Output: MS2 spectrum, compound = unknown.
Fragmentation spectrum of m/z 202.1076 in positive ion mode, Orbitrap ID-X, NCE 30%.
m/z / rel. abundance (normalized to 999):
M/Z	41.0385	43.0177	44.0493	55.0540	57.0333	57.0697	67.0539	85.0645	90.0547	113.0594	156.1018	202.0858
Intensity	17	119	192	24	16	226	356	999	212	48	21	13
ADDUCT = [M+H]+
NEUTRAL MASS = 201.1001
PRECURSOR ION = C9H16NO4+
FRAGMENTS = 85.0645 C5H9O+; 67.0539 C5H7+; 57.0697 C4H9+
DIAGNOSTIC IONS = 57.0697 = butyl cation
FORMULA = C9H15NO4
RDBE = 3
GROUPS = carboxylic acid, amide
SMILES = CC(NC(=O)C1CCOCC1)C(=O)O
